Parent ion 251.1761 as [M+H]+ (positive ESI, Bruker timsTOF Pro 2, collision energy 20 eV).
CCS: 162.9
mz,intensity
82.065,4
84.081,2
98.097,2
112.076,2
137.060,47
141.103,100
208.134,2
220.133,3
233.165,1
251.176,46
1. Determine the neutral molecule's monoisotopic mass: 250.1681
2. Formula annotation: C14H22N2O2
3. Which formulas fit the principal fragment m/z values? 141.103 C7H13N2O+; 137.060 C8H9O2+; 82.065 C5H8N+
4. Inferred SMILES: CCc1oc(C(=O)N2CCC(CNC)C2)cc1C
5. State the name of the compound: {[1-(5-ethyl-4-methylfuran-2-carbonyl)pyrrolidin-3-yl]methyl}(methyl)amine
